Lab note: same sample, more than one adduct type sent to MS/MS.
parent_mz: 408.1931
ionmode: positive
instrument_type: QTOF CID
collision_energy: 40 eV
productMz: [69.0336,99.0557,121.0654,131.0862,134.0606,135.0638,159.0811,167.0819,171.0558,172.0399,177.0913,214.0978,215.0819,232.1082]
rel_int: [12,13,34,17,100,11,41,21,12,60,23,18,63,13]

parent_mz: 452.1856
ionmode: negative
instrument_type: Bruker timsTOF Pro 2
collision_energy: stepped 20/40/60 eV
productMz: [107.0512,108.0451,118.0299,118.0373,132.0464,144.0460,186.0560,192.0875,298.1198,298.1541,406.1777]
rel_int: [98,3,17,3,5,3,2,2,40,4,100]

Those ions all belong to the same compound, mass 407.1858 from 408.1931 as [M+H]+; 407.1874 from 452.1856 as [M+HCOO]-.
FORMULA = C23H25N3O4
FRAGMENTS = from the [M+H]+ precursor, 215.0819 C12H11N2O2+, 172.0399 C10H6NO2+, 159.0811 C11H11O+, 134.0606 C8H8NO+, 121.0654 C8H9O+
SMILES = Cc1ccccc1OCCCC(=O)N1CCNC(=O)C1Cc1nc2ccccc2o1
